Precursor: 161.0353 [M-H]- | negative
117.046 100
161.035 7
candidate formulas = C8H6N2O2 (-2.2 ppm)
formula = C8H6N2O2
fragments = 117.046 C7H5N2-
neutral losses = CO2 (carbon dioxide) to 117.046
smiles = O=C(O)c1cccc2[nH]cnc12
instrument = Orbitrap ID-X
collision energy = 30% (normalized)
